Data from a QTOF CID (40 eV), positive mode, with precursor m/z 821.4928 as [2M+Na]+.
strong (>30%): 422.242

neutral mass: 399.2522
formula: C23H33N3O3
fragments: 422.242 C23H33N3NaO3+
